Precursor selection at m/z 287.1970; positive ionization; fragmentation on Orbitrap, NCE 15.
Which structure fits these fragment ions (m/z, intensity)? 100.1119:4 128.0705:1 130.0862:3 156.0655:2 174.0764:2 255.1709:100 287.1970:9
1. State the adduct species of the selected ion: [M+H]+
2. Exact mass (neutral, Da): 286.1893
3. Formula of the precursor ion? C14H27N2O4+
4. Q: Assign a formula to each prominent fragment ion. 255.1709 C13H23N2O3+, 130.0862 C6H12NO2+, 100.1119 C6H14N+
5. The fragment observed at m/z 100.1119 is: C6H14N+
6. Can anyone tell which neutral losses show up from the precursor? CH4O (methanol) to 255.1709
7. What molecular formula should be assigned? C14H26N2O4
8. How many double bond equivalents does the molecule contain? 3
9. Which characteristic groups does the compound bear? carboxylic acid; methoxy; urea; pyrrolidine
10. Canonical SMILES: CCC(CC)(CNC(=O)N1CCC(C)(C(=O)O)C1)OC
